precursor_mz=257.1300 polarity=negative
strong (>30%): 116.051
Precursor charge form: [M-H]-
Empirical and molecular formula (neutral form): C15H18N2O2
Determine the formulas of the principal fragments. 116.051 C8H6N-
Substructure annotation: amide; alcohol; benzene ring; indole
SMILES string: O=C(NCCO)c1cc2ccccc2n1CC1CC1
Record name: 1-(cyclopropylmethyl)-N-(2-hydroxyethyl)-1H-indole-2-carboxamide
Which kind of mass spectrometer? Bruker timsTOF Pro 2
Collision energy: 60 eV
Collision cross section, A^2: 162.4
